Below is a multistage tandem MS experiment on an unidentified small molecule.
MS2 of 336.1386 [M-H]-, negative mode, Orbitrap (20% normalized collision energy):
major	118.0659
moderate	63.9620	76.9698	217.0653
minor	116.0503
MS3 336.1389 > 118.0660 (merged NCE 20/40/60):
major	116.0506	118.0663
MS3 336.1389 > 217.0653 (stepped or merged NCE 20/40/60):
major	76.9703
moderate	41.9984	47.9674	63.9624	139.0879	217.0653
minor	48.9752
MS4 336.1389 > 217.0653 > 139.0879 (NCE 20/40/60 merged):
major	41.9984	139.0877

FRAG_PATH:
C16H22N3O3S- -(C8H14N2O3S)-> C8H8N-
C16H22N3O3S- -(C8H9N)-> C8H13N2O3S- -(CH2O2S)-> C7H11N2O-
Question: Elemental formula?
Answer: C16H23N3O3S
Question: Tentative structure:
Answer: CS(=O)(=O)NCC1CCCCN1C(=O)N1CCc2ccccc21
